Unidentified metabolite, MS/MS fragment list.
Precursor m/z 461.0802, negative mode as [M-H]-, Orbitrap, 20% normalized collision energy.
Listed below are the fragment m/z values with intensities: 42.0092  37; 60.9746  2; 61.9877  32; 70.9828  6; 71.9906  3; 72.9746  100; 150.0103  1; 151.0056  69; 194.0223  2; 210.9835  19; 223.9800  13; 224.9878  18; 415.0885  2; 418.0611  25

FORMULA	C19H19ClN6O4S
SMILES	COc1ccc(C=NNC(=O)CSc2nnnn2-c2ccc(Cl)cc2)c(OC)c1OC
